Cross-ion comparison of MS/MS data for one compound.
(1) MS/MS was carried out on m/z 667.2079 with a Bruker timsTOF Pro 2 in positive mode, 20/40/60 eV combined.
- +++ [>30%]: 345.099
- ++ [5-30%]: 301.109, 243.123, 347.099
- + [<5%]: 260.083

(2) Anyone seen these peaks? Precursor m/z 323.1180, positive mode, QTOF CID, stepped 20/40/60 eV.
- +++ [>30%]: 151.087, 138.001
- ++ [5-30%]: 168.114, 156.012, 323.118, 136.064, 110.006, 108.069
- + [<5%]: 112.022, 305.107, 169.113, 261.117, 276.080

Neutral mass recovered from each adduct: 322.1093 from 667.2079 as [2M+Na]+; 322.1107 from 323.1180 as [M+H]+.
{"formula": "C14H18N4O3S", "fragments": "from the [M+H]+ precursor, 168.114 C8H14N3O+; 156.012 C6H6NO2S+; 151.087 C8H11N2O+; 138.001 C6H4NOS+; 136.064 C7H8N2O+", "smiles": "n1(C)nc(C(=O)NCCc2nc(C(=O)O)cs2)cc1C(C)C"}
